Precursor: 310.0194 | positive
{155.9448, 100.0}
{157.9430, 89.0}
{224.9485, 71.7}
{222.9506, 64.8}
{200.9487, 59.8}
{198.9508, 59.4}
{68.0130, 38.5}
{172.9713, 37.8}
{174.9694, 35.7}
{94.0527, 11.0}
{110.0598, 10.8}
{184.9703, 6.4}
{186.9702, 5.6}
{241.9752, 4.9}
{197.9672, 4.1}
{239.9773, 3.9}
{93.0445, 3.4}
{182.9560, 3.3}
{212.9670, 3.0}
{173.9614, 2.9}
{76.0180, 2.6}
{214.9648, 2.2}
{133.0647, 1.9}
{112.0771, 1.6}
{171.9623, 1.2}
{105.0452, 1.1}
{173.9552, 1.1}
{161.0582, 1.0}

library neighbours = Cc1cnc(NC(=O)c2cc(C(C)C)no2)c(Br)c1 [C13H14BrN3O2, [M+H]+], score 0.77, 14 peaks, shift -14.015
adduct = [M+H]+
formula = C12H12BrN3O2
smiles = CC(C)c1cc(C(=O)Nc2ncccc2Br)on1
instrument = Bruker timsTOF Pro 2
collision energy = 40 eV
ccs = 161.7
